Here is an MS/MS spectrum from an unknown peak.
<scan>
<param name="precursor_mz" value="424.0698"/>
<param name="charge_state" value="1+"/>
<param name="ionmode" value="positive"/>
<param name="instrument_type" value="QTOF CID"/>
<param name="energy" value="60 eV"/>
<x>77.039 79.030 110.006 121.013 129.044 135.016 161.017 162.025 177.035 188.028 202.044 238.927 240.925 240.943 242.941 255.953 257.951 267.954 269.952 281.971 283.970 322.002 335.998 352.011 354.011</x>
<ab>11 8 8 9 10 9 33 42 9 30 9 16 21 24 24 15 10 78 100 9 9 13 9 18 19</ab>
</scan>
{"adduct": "[M+H]+", "formula": "C18H22BrN3O2S", "smiles": "CCOC1CC(O)C12CCN(c1ccc(-c3ccc(Br)s3)nn1)CC2"}
